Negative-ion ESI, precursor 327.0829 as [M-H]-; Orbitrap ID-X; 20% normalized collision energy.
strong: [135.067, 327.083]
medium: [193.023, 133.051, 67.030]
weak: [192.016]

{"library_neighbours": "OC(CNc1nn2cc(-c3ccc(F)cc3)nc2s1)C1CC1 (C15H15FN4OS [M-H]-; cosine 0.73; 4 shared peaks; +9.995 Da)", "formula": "C15H13FN6S", "fragments": "67.030 C3H3N2-", "rdbe": "12", "smiles": "Fc1ccc(-c2cn3nc(NCCn4ccnc4)sc3n2)cc1"}
